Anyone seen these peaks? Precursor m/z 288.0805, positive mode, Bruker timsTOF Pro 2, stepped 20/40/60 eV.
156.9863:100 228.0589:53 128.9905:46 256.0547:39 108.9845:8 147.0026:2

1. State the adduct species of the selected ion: [M+H]+
2. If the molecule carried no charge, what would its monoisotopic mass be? 287.0724
3. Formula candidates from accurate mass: C8H19Cl2N5S (-2.1 ppm), C13H15ClFNO3 (+2.7 ppm), C6H9F4N7O2 (-7.5 ppm), C8H18ClN3O4S (+8.9 ppm), C14H10FN3O3 (+9.1 ppm); 42 CHNOPSFCl formulas within 10 ppm
4. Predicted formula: C13H15ClFNO3
5. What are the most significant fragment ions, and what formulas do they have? 256.0547 C12H12ClFNO2+; 228.0589 C11H12ClFNO+; 156.9863 C7H3ClFO+; 128.9905 C6H3ClF+; 108.9845 C6H2Cl+
6. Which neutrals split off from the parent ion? CH4O (methanol) to 256.0547
7. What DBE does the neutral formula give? 6
8. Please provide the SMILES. COC(=O)C(C)(C)CNC(=O)c1cccc(F)c1Cl
9. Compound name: methyl 3-[(2-chloro-3-fluorophenyl)formamido]-2,2-dimethylpropanoate
